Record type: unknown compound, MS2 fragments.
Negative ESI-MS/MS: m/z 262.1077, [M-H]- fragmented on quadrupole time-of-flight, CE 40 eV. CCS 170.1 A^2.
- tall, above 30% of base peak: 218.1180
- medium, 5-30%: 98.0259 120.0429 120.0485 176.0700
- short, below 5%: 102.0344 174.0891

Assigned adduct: [M-H]-. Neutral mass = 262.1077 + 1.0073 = 263.1150 Da.
Formula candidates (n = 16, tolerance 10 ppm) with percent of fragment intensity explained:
C8H18N5O3P +1.0 ppm, 89%
C14H17NO4 -3.0 ppm, 92%
C7H17N7O2S -5.6 ppm, 91%
In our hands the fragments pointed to C14H17NO4: -3.0 ppm, RDBE 7.
So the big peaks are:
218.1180 C13H16NO2-, loss of carbon dioxide (CO2)
176.0700 C10H10NO2-, loss of C4H6O2
102.0344 C7H4N-, loss of C7H12O4
98.0259 C4H4NO2-, loss of C10H12O2
Fragments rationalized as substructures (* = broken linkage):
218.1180 *c1cccc(C(=O)NCC2(C)CCCO2)c1
Formula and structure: C14H17NO4; CC1(CNC(=O)c2cccc(C(=O)O)c2)CCCO1
